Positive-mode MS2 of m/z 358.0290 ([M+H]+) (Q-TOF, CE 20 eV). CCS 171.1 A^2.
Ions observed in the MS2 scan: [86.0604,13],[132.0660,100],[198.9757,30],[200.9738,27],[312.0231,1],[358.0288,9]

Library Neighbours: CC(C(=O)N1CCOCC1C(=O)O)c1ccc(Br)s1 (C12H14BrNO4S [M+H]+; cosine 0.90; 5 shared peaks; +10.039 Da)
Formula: C14H16BrNO5
Groups: carboxylic acid, amide, methoxy, benzene ring, morpholine, aryl bromide
Smiles: OC(=O)C1COCCN1C(=O)Cc1cc(Br)ccc1OC
